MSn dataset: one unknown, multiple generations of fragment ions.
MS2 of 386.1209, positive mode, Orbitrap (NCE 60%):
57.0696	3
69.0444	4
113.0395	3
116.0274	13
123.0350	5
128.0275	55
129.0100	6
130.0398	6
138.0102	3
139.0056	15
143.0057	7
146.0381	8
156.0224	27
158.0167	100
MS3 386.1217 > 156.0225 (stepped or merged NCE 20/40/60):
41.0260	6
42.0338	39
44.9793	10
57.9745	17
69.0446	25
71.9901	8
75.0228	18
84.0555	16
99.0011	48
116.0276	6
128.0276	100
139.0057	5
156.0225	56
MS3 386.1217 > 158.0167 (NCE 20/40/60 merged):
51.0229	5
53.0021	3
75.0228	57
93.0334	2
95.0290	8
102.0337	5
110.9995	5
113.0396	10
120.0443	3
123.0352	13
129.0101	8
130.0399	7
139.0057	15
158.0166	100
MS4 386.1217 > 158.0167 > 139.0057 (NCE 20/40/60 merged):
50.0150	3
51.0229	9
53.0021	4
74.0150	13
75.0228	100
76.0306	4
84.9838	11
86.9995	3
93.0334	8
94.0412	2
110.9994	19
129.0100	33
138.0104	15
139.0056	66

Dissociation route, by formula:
C16H22ClFN5OS+ -(C11H16ClFN2)-> C5H6N3OS+
C16H22ClFN5OS+ -(C9H16N4OS)-> C7H6ClFN+
Note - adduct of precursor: [M+H]+. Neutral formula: C16H21ClFN5OS. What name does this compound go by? N-(tert-butyl)-2-({4-[(2-chloro-6-fluorobenzyl)amino]-5-methyl-4H-1,2,4-triazol-3-yl}sulfanyl)acetamide. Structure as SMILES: Cc1nnc(SCC(=O)NC(C)(C)C)n1NCc1c(F)cccc1Cl.
